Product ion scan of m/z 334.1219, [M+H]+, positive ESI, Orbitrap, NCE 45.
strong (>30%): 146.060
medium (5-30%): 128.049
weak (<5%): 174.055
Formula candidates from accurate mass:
C16H19N3O3S (-0.3 ppm), C9H25ClN5O2PS (-2.7 ppm), C9H13F6N7 (+2.9 ppm), C16H17ClFN5 (-3.1 ppm), C11H19F4N3O2S (+3.6 ppm); 33 CHNOPSFCl formulas within 5 ppm
Which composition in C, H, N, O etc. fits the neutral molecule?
C16H19N3O3S
Name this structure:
1-[4-(ethanesulfonyl)piperazine-1-carbonyl]isoquinoline
Structure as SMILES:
CCS(=O)(=O)N1CCN(C(=O)c2nccc3ccccc23)CC1
